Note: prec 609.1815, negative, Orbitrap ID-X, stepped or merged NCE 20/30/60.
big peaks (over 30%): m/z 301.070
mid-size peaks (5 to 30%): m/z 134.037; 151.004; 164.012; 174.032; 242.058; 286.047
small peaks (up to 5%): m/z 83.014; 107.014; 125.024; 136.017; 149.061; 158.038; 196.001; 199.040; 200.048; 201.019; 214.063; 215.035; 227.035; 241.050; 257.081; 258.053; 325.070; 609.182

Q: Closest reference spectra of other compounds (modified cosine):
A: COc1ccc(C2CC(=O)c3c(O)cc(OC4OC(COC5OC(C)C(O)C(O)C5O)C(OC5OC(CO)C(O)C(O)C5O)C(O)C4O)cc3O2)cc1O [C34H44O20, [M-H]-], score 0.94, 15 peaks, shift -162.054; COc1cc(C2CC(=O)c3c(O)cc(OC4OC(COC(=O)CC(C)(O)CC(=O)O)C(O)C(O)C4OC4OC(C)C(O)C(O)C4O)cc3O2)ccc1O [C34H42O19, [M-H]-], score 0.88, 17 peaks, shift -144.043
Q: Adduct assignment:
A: [M-H]-
Q: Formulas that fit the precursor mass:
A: C30H32Cl2F4N4O (-0.3 ppm), C19H37Cl2F5N6O4S (-1.1 ppm), C28H34O15 (-1.6 ppm), C19H35N10O7PS2 (+3.0 ppm); 447 CHNOPSFCl formulas within 5 ppm
Q: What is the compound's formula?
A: C28H34O15
Q: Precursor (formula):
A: C28H33O15-
Q: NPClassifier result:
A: Shikimates and Phenylpropanoids > Flavonoids
Q: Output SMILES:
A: COc1ccc(C2CC(=O)c3c(O)cc(OC4OC(COC5OC(C)C(O)C(O)C5O)C(O)C(O)C4O)cc3O2)cc1O
Q: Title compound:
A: hesperidin
Q: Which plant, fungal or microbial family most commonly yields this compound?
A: Rutaceae
